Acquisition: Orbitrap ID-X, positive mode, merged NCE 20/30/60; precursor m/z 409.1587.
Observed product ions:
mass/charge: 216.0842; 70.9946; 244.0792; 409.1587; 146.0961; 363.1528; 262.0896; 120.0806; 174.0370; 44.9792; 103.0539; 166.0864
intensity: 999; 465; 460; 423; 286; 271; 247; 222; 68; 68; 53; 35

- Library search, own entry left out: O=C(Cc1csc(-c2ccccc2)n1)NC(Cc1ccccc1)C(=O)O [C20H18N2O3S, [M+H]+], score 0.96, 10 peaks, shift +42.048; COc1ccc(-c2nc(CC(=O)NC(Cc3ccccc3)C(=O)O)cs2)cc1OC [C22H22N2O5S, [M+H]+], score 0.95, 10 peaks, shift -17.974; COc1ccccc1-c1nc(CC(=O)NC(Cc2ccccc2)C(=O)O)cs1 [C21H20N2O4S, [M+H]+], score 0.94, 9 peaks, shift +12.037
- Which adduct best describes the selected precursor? [M+H]+
- Anyone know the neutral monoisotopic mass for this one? 408.1508
- Formula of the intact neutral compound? C23H24N2O3S
- Which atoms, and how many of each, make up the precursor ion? C23H25N2O3S+
- Major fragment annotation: 363.1528 C22H23N2OS+; 244.0792 C14H14NOS+; 216.0842 C13H14NS+; 146.0961 C10H12N+; 120.0806 C8H10N+
- Loss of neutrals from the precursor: CH2O2 (formic acid (or H2O + CO)) to 363.1528
- Proposed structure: CC(C)c1ccc(-c2nc(CC(=O)NC(Cc3ccccc3)C(=O)O)cs2)cc1
